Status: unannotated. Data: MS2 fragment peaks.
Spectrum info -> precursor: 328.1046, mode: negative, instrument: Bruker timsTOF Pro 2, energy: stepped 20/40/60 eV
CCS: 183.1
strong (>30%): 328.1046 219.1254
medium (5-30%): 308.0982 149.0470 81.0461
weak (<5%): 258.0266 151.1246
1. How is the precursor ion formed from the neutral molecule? [M-H]-
2. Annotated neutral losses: FH (hydrogen fluoride) to 308.0982
3. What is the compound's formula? C13H17F2N5OS
4. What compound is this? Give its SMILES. CCC(CC)n1nc(C(=O)Nc2nnc(C(F)F)s2)cc1C
5. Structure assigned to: N-[5-(difluoromethyl)-1,3,4-thiadiazol-2-yl]-5-methyl-1-(pentan-3-yl)-1H-pyrazole-3-carboxamide
